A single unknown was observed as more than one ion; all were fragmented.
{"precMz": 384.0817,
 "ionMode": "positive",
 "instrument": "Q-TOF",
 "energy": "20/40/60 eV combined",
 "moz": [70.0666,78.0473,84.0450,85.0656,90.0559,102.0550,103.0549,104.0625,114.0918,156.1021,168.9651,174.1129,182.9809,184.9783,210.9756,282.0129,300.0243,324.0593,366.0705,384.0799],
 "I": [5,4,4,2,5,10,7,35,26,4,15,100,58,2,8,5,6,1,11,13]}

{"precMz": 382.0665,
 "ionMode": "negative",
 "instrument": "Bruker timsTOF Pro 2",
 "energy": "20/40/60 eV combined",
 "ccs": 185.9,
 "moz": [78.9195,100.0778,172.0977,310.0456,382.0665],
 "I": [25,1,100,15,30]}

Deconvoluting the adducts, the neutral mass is 383.0744 from 384.0817 as [M+H]+, 383.0738 from 382.0665 as [M-H]-.
{"formula": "C17H22BrNO4", "fragments": "from the [M-H]- precursor, 310.0456 C14H17BrNO2-; 172.0977 C8H14NO3-; 78.9195 Br-", "smiles": "O=C(O)CCN(C(=O)CCc1ccccc1Br)C1CCOCC1"}
